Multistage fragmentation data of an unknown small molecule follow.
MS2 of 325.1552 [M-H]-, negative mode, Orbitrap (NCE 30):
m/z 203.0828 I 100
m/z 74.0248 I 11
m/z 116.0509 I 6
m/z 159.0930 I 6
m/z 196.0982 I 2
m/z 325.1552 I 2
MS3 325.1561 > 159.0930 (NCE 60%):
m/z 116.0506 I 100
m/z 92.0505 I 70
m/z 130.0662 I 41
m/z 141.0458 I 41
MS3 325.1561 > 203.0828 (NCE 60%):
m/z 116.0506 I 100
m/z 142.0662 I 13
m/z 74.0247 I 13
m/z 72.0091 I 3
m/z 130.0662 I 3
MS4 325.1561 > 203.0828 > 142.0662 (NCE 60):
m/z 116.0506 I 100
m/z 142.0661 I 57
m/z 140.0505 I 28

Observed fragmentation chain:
C19H21N2O3- -(C9H10O3)-> C10H11N2-
C19H21N2O3- -(C8H10O)-> C11H11N2O2- -(CH3NO2)-> C10H8N-
Formula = C19H22N2O3
Smiles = O=C(CC1=CCCCC1)NC(Cc1c[nH]c2ccccc12)C(=O)O
